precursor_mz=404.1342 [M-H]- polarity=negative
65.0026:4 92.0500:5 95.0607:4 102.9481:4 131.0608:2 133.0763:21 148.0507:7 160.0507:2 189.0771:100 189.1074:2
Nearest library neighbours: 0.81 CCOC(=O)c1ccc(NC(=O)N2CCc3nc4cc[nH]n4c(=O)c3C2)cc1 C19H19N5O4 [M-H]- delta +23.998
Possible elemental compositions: C19H18F3N5O2 (+0.5 ppm), C21H22ClF2N3O (-1.2 ppm), C12H29FN5O3PS2 (-4.6 ppm); 68 CHNOPSFCl formulas within 5 ppm
Suggest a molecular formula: C19H18F3N5O2
Substructure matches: amide, benzene ring, pyrazole, trifluoromethyl
Elucidated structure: Cc1cc(C)n(-c2ccc(=O)n(CCNC(=O)c3cccc(C(F)(F)F)c3)n2)n1
MS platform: Orbitrap ID-X
Which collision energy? 60% (normalized)
